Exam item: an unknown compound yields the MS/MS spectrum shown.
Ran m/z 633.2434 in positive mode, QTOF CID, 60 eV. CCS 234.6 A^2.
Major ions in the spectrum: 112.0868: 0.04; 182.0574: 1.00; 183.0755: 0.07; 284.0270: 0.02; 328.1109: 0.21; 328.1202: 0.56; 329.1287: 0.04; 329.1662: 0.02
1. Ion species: [2M+Na]+
2. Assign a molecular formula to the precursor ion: C34H30N10NaO2+
3. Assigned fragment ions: 182.0574 C10H9NNaO+
4. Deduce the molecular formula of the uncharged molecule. C17H15N5O
5. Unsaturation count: 13
6. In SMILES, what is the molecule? c1(N2CC(Nc3ccc4nccnc4n3)CC2=O)ccccc1
